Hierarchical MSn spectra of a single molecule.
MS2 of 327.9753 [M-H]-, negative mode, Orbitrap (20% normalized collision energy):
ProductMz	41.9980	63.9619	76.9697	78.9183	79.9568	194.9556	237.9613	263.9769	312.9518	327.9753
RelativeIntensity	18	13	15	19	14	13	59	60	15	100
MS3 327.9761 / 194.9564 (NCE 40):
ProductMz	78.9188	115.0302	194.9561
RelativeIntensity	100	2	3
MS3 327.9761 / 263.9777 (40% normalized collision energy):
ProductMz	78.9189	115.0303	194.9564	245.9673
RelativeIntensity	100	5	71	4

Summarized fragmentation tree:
C11H11BrN3O2S-, minus C4H7NO2S gives C7H4BrN2-
C11H11BrN3O2S-, minus CH4OS gives C10H7BrN3O-
Q: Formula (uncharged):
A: C11H12BrN3O2S
Q: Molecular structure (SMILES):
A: C[S+]([O-])CCNC(=O)c1ccc2c(Br)cnn2c1
